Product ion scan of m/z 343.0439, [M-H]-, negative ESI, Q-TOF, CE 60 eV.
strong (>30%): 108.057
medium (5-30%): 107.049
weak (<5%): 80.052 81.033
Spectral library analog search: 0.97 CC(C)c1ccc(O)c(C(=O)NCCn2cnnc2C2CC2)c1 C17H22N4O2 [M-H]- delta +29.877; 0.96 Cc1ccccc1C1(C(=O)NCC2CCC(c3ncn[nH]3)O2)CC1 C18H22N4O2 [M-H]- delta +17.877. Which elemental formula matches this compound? C13H14ClFN4O2S. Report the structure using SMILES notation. O=S(=O)(NCCn1cnnc1C1CC1)c1c(F)cccc1Cl.
